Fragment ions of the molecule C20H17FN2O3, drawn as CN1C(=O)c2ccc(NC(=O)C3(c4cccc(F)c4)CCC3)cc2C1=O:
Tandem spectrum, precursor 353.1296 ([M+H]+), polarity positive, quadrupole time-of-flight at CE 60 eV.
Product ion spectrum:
strong (>30%): 109.045 [C7H6F+] 115.054 [C9H7+] 121.045 [C8H6F+] 135.060 [C9H8F+] 222.071 [C15H9FN+]
medium (5-30%): 75.023 [C6H3+] 101.039 [C8H5+] 128.062 [C10H8+] 129.069 [C10H9+] 133.045 [C9H6F+] 134.053 [C9H7F+] 149.076 [C10H10F+]
CCS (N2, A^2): 189.3
